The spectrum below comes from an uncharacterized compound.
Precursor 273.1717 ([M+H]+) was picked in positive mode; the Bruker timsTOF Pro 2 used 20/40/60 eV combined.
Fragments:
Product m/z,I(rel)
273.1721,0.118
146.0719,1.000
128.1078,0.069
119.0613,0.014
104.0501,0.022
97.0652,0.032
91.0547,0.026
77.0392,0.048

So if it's [M+H]+, the molecule itself is 273.1717 - 1.0073 = 272.1644 Da.
Candidate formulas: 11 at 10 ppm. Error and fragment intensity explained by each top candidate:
C12H21FN4O2 -1.6 ppm, 100%
C15H20N4O +2.6 ppm, 100%
C13H25N2O2P -3.5 ppm, 98%
C14H25ClN2O -4.1 ppm, 91%
C12H24N4OS -9.8 ppm, 15%
Coverage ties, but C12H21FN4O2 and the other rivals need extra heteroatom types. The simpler C15H20N4O is right (+2.6 ppm; RDBE 8).
Working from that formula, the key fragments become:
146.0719 C8H8N3+, loss of C7H13NO
128.1078 C7H14NO+, loss of C8H7N3
97.0652 C6H9O+, loss of C9H12N4
77.0392 C6H5+, loss of C9H16N4O; phenyl
Annotation: CC1OCC(NCc2nncn2-c2ccccc2)C1C, C15H20N4O
The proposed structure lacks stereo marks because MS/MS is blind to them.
